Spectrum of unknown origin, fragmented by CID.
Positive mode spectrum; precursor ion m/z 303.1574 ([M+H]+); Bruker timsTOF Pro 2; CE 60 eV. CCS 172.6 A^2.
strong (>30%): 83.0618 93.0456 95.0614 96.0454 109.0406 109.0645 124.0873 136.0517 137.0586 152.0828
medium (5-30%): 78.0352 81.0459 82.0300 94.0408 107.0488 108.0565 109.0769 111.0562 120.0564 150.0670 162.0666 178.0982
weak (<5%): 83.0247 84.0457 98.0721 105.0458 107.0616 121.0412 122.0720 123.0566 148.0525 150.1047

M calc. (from [M+H]+): 303.1574 - 1.0073 = 302.1501 Da
Elemental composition C14H18N6O2 (+3.3 ppm, RDBE 9), picked from 29 formulas within 10 ppm.
Product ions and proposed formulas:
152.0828 C7H10N3O+, loss of C7H9N3O
136.0517 C6H6N3O+, loss of C8H13N3O
124.0873 C6H10N3+, loss of C8H9N3O2
111.0562 C5H7N2O+, loss of C9H12N4O
109.0406 C5H5N2O+, loss of C9H14N4O
94.0408 C4H4N3+, loss of C10H15N3O2
93.0456 C5H5N2+, loss of C9H14N4O2
83.0618 C4H7N2+, loss of C10H12N4O2
81.0459 C4H5N2+, loss of C10H14N4O2
Q: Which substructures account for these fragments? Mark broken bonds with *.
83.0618 *N1CCN(*)CC1
The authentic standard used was 4-methoxy-2-[4-(4-methoxypyrimidin-2-yl)piperazin-1-yl]pyrimidine, C14H18N6O2, SMILES COc1ccnc(N2CCN(c3nccc(OC)n3)CC2)n1.
